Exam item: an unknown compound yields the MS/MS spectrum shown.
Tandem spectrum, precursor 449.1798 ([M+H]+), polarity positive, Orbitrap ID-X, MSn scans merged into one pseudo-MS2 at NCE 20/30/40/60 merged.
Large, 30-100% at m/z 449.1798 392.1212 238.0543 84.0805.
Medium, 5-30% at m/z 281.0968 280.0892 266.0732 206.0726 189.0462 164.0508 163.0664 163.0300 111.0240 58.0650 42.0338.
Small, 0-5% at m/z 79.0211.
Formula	C25H22F2N4O2
Smiles	CN1CCN(c2nc3c(F)cccc3c(=O)n2-c2ccc(Oc3ccc(F)cc3)cc2)CC1
